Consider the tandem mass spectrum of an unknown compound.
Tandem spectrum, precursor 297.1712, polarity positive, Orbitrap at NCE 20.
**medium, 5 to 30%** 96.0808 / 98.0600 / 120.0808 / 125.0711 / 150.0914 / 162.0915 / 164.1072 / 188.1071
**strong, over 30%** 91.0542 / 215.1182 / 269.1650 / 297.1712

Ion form [M+H-H2O]+; neutral M computed as 297.1712 + 17.0033 = 314.1745.
Only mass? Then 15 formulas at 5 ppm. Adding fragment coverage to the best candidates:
C9H24ClFN8O -0.2 ppm, 43%
C8H24FN8O2P +0.3 ppm, 60%
C17H22N4O2 +0.7 ppm, 100%
C14H23FN4O3 -3.0 ppm, 73%
C15H27N2O3P -4.6 ppm, 73%
Given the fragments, C17H22N4O2 is the most plausible formula (+0.7 ppm; RDBE 9).
Proposed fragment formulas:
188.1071 C12H14NO+, loss of C5H7N3
164.1072 C10H14NO+, loss of C7H7N3
162.0915 C10H12NO+, loss of C7H9N3
150.0914 C9H12NO+, loss of C8H9N3
125.0711 C6H9N2O+, loss of C11H12N2
120.0808 C8H10N+, loss of C9H11N3O
98.0600 C5H8NO+, loss of C12H13N3
96.0808 C6H10N+, loss of C11H11N3O
91.0542 C7H7+, loss of C10H14N4O; benzyl/tropylium
Cleaved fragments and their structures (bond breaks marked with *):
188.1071 *CC1CC(=O)N(Cc2ccccc2)C1
164.1072 *CC(=O)N(C*)Cc1ccccc1
162.0915 *CC(=O)N(C*)Cc1ccccc1
120.0808 *CN(*)Cc1ccccc1
Annotation: CC(C)(O)c1cn(CC2CC(=O)N(Cc3ccccc3)C2)nn1, C17H22N4O2
